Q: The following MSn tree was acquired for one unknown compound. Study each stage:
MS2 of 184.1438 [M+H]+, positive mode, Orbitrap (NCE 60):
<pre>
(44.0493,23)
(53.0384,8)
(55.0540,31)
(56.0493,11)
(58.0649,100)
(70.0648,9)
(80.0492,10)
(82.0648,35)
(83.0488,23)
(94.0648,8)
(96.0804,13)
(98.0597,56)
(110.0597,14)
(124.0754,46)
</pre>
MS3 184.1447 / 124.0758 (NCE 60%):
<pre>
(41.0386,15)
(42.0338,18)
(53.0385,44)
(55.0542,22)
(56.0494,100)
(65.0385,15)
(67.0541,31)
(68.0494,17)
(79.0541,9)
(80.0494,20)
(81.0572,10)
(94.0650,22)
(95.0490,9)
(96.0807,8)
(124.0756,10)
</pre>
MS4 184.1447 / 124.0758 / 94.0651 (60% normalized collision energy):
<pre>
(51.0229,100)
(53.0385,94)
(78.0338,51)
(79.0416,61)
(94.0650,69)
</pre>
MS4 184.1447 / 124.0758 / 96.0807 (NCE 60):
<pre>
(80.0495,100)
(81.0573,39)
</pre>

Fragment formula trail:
C9H18N3O+, minus C2H8N2 gives C7H10NO+, minus CH2O gives C6H8N+
C9H18N3O+, minus C2H8N2 gives C7H10NO+, minus CO gives C6H10N+
{"formula": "C9H17N3O", "smiles": "CN1CCNC(=O)C12CCNCC2"}
